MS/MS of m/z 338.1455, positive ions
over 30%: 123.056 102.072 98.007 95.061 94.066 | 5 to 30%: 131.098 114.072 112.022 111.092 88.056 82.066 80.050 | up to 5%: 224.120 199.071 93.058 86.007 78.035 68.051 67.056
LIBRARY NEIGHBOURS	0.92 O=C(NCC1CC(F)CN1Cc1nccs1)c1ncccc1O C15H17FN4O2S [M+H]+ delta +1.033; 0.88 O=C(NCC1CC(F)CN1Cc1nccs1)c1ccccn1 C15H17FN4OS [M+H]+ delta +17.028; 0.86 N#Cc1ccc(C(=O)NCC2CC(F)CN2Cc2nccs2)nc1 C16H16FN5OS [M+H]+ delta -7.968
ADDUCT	[M+H]+
FORMULA	C15H20FN5OS
PRECURSOR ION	C15H21FN5OS+
FRAGMENTS	131.098 C6H12FN2+; 123.056 C6H7N2O+; 114.072 C6H9FN+; 102.072 C5H9FN+; 95.061 C5H7N2+; 94.066 C6H8N+; 88.056 C4H7FN+; 82.066 C5H8N+
SMILES	Cc1cc(CC(=O)NCC2CC(F)CN2Cc2nccs2)n[nH]1
INSTRUMENT	Bruker timsTOF Pro 2
COLLISION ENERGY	60 eV
CCS	177.0
